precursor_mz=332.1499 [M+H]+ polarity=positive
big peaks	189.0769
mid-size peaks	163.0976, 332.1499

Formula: C19H17N5O
Precursor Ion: C19H18N5O+
Rdbe: 14
Smiles: O=C(NCCc1nnc2ccccn12)Nc1cccc2ccccc12
Instrument: Orbitrap ID-X
Collision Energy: NCE 15
